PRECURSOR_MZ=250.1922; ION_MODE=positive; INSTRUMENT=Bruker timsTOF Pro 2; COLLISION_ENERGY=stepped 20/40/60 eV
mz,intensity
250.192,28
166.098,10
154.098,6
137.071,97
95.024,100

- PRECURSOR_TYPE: [M+H]+
- Determine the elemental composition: C14H23N3O
- Which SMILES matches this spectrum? C=CCC(C)(C)CNC(=O)c1ccn(C(C)C)n1
